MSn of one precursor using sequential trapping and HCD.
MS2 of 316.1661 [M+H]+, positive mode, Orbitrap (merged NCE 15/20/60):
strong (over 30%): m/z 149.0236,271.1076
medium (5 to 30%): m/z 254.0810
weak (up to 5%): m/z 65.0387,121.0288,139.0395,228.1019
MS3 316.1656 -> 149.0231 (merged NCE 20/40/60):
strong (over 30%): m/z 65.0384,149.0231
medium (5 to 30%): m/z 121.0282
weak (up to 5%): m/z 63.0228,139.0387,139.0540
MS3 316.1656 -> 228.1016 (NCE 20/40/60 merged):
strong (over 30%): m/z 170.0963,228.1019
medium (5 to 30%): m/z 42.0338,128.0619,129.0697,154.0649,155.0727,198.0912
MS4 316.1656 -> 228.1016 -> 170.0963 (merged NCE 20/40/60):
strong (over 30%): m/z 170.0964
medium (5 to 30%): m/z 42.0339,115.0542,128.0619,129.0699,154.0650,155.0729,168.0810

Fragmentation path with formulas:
C17H22N3O3+ -(C9H17N3)-> C8H5O3+
Question: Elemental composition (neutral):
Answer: C17H21N3O3
Question: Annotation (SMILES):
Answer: CN(C)C(CNC(=O)c1ccc2c(c1)OCO2)c1cccn1C
